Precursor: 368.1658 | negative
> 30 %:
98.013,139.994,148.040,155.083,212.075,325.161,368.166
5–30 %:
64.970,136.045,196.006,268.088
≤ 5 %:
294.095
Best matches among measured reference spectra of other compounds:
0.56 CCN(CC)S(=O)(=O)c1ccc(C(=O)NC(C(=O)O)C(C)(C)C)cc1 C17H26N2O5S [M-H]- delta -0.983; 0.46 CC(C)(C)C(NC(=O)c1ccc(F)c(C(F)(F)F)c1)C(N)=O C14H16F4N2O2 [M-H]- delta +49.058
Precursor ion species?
[M-H]-
Provide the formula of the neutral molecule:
C17H27N3O4S
Equivalents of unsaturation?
6
Can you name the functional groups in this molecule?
amide, sulfonamide, benzene ring
SMILES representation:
c1cc(C(=O)N(CC(N)=O)C(C)(C)C)ccc1S(=O)(=O)N(CC)CC
Instrument:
Bruker timsTOF Pro 2
Which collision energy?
stepped 20/40/60 eV
Collision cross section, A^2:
187.6
